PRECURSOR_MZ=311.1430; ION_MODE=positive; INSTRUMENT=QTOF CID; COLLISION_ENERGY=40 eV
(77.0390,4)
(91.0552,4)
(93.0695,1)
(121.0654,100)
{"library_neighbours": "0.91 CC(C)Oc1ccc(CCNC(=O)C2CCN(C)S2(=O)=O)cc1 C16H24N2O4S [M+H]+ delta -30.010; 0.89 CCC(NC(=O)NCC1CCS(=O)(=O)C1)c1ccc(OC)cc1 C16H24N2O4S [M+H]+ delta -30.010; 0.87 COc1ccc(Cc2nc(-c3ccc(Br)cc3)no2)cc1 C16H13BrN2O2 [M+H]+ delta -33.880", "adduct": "[M+H-CH3OH]+", "neutral_mass": "342.1613", "candidate_formulas": "C16H26N2O4S (+1.8 ppm), C17H19FN6O (+4.4 ppm), C12H26N2O9 (-5.5 ppm); 55 CHNOPSFCl formulas within 10 ppm", "formula": "C16H26N2O4S", "name": "1-(2-methoxyethanesulfonyl)-4-[(4-methoxyphenyl)methyl]-1,4-diazepane", "smiles": "COCCS(=O)(=O)N1CCCN(Cc2ccc(OC)cc2)CC1"}
